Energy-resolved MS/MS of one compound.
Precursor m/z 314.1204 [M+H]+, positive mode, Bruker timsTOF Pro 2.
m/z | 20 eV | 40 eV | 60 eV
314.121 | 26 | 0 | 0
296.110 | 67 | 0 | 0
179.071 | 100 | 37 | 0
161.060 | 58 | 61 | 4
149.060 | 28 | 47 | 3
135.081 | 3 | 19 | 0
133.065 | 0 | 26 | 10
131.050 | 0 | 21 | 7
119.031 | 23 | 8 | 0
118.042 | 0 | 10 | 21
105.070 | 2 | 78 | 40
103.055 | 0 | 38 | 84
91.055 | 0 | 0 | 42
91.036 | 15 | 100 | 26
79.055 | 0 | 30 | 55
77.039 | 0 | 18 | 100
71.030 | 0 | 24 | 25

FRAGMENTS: 296.110 C15H16F2NO3+, 161.060 C10H9O2+, 149.060 C9H9O2+, 135.081 C9H11O+, 133.065 C9H9O+, 131.050 C9H7O+, 119.031 C5H5F2O+, 118.042 C8H6O+
FORMULA: C15H17F2NO4
NAME: 4-{2-[(2,2-difluoro-1-methylcyclopropyl)formamido]ethyl}-3-methoxybenzoic acid
SMILES: COc1cc(C(=O)O)ccc1CCNC(=O)C1(C)CC1(F)F
